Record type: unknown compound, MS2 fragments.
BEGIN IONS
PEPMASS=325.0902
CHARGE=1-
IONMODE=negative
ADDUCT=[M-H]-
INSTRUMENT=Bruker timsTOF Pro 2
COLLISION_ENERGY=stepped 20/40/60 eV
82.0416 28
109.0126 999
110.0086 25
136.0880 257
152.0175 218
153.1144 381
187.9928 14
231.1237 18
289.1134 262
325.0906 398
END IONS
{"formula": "C14H19ClN4OS", "groups": "amide; thiophene; aryl chloride", "smiles": "Cc1nnc(C(NC(=O)CCc2ccc(Cl)s2)C(C)C)[nH]1"}
